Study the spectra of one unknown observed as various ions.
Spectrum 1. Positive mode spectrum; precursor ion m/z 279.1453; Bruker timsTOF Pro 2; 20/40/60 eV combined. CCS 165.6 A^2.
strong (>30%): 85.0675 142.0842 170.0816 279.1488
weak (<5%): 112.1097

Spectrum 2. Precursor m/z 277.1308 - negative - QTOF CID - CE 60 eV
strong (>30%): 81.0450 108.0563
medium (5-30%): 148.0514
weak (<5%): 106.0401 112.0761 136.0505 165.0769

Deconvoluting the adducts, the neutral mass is 278.1380 from 279.1453 as [M+H]+; 278.1381 from 277.1308 as [M-H]-.
Question: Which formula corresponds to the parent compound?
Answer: C13H18N4O3
Question: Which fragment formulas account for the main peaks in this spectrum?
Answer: from the [M-H]- precursor, 148.0514 C7H6N3O-; 108.0563 C5H6N3-; 81.0450 C4H5N2-
Question: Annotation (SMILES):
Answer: O=C(CN1CCCCC(O)C1=O)Nc1cnc(C)nc1
Question: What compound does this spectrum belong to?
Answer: 2-(3-hydroxy-2-oxoazepan-1-yl)-N-(2-methylpyrimidin-5-yl)acetamide
